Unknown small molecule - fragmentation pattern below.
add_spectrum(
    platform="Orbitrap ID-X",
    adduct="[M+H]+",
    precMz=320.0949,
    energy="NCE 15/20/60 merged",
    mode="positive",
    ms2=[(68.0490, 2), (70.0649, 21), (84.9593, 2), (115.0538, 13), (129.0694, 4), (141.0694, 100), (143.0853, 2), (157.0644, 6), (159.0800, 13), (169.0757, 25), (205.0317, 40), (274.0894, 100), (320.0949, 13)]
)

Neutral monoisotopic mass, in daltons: 319.0878
Precursor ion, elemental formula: C16H18NO4S+
Determine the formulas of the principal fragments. 274.0894 C15H16NO2S+; 205.0317 C11H9O2S+; 141.0694 C11H9+; 129.0694 C10H9+; 70.0649 C4H8N+
Formula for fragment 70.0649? C4H8N+
Neutral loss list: CH2O2 (formic acid (or H2O + CO)) to 274.0894
Peaks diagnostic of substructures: 70.0649 = pyrrolinium (proline/pyrrolidine immonium)
What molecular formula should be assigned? C16H17NO4S
Sum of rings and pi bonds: 9
Which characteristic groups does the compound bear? carboxylic acid; sulfonamide; benzene ring; pyrrolidine
Structure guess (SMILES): Cc1ccc(S(=O)(=O)N2CCCC2C(=O)O)c2ccccc12
